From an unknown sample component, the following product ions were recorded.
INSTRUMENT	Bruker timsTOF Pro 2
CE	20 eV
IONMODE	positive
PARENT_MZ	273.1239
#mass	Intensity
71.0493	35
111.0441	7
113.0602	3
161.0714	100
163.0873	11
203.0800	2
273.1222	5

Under [M+H]+, neutral M equals 273.1239 - 1.0073 = 272.1166 Da.
formula_candidates=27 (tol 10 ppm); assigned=C15H16N2O3; error=+2.0 ppm; rdbe=9
Fragments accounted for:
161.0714 C9H9N2O+, loss of C6H8O2
71.0493 C4H7O+, loss of C11H10N2O2
It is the C15H16N2O3 compound drawn as C1COc2ccc(-c3noc(CC4CCCO4)n3)cc21.
